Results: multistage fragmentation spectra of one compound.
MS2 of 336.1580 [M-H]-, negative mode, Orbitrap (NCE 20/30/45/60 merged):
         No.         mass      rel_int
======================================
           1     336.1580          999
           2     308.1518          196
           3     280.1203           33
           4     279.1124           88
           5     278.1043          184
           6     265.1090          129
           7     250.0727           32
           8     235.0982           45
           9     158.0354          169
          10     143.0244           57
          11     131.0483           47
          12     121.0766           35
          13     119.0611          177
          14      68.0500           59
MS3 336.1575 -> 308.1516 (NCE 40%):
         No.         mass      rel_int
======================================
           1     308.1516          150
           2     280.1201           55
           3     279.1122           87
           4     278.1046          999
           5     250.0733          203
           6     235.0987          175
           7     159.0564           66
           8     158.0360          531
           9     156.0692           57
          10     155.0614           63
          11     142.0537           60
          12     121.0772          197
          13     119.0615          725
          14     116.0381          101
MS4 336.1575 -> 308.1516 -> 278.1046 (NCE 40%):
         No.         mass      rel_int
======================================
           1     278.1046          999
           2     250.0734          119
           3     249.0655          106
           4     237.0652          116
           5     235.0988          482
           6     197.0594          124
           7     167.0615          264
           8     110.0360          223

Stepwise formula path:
C17H18N7O- -(N2)-> C17H18N5O- -(C2H6)-> C15H12N5O-
Assigned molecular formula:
C17H19N7O
Give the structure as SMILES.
CCn1nnnc1-c1cccc(NC(=O)c2cnc3n2CCCC3)c1
